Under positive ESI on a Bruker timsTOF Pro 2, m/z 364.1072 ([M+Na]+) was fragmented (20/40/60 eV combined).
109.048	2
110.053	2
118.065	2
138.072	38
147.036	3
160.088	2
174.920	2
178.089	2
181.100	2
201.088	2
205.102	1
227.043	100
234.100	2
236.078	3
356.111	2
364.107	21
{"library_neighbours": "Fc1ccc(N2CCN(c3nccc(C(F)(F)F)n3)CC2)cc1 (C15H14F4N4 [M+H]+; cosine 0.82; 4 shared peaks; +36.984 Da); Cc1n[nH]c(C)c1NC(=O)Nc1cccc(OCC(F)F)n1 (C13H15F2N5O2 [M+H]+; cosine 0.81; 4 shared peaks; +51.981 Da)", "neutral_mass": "341.1176", "candidate_formulas": "C18H16FN3O3 (+1.2 ppm), C16H21FNO4P (-3.6 ppm), C10H15N9O5 (-4.8 ppm), C11H21F2N5OS2 (+7.1 ppm); 62 CHNOPSFCl formulas within 10 ppm", "formula": "C18H16FN3O3", "smiles": "Cc1cc(NCc2noc(C3COc4ccccc4O3)n2)ccc1F"}
